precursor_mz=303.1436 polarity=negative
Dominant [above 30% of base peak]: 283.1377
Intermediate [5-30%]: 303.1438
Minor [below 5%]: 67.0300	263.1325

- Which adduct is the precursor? [M-H]-
- Anyone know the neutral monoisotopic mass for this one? 304.1511
- MolecularFormula: C13H19F3N4O
- What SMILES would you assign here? C1(NC(=O)CCn2cccn2)CCCN(CC(F)(F)F)C1
- Instrument: Bruker timsTOF Pro 2
- CE: 20/40/60 eV combined
- Collision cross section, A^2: 168.4
